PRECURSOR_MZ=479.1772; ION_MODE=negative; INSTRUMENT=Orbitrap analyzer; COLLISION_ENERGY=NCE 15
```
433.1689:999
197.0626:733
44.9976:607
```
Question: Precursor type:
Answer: [M+HCOO]-
Question: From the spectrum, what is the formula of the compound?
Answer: C21H27FN4O3S
Question: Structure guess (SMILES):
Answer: CC(C)S(=O)(=O)c1ccc(CC(=O)NCC2CCN(c3ncc(F)cn3)CC2)cc1
